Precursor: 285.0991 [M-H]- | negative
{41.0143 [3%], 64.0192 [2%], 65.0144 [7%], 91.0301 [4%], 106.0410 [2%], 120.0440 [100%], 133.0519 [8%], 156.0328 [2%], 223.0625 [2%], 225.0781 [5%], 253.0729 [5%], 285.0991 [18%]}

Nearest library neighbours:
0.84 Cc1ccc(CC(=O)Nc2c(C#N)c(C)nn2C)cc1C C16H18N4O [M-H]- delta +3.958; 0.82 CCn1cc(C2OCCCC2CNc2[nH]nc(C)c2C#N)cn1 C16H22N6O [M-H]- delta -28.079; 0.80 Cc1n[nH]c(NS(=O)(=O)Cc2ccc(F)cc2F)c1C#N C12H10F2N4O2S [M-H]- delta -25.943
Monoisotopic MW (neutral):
286.1066
Chemical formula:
C14H14N4O3
What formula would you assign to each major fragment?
253.0729 C13H9N4O2-, 133.0519 C6H5N4-, 120.0440 C5H4N4-
Candidate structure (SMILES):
C(#N)c1c(NCc2cc3c(cc2OC)OCO3)n[nH]c1C
Which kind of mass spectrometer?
Orbitrap ID-X, MSn scans merged into one pseudo-MS2
CE:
NCE 20/30/40/60 merged
